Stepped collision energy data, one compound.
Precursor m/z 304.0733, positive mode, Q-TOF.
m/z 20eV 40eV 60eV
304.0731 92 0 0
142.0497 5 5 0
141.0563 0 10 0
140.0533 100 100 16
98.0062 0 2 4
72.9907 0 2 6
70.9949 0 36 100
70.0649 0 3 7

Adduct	[M+H]+
Fragments	140.0533 C7H10NS+
Formula	C12H12F3N3OS
Smiles	CC(C)c1nc(Cn2nc(C(F)(F)F)ccc2=O)cs1
Name	2-{[2-(propan-2-yl)-1,3-thiazol-4-yl]methyl}-6-(trifluoromethyl)-2,3-dihydropyridazin-3-one
